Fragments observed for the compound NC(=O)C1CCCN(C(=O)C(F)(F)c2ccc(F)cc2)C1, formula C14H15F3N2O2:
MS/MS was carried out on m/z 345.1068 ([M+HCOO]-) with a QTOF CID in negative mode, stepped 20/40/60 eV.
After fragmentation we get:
Strong (over 30%): 299.1005, 145.0265
Medium (5 to 30%): 145.0394, 144.9762, 125.0181
Weak (up to 5%): 300.0977, 279.0925, 175.0671
Collision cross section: 168.2
